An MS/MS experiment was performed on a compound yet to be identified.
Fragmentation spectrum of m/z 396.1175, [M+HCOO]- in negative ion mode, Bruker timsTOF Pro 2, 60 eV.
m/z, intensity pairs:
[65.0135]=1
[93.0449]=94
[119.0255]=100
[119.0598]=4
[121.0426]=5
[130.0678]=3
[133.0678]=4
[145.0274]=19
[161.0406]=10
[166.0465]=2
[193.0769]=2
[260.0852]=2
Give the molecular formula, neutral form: C17H16F3N3O2. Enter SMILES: O=C(Cc1cncnc1)N1CC(O)CC1c1ccccc1C(F)(F)F.
